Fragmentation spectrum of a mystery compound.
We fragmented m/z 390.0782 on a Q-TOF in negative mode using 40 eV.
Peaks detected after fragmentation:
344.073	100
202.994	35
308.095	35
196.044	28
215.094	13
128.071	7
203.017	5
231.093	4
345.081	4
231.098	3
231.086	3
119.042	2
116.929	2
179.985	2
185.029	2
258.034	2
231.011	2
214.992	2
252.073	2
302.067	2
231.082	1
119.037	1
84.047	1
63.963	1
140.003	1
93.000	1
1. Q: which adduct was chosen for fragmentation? [M+HCOO]-
2. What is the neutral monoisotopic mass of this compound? 345.0802
3. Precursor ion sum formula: C16H21ClNO6S-
4. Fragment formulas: 344.073 C15H19ClNO4S-; 308.095 C15H18NO4S-; 202.994 C8H8ClO2S-
5. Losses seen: CH2O2 (formic acid from the adduct) to 344.073
6. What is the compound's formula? C15H20ClNO4S
7. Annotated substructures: amide; benzene ring; aryl chloride
8. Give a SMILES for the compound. S(=O)(=O)(CC)c1cc(Cl)cc(CNC(=O)C2CCCCO2)c1
